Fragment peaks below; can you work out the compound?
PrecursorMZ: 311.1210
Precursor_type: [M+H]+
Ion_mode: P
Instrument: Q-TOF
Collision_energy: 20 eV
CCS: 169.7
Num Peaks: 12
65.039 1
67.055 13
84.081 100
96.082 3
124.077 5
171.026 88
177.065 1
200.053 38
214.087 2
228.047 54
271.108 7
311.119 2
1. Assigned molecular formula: C15H16F2N2O3
2. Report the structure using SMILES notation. O=C(NCC(=O)N1CC2(CC2)C1)c1ccccc1OC(F)F
3. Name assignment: N-(2-{5-azaspiro[2.3]hexan-5-yl}-2-oxoethyl)-2-(difluoromethoxy)benzamide
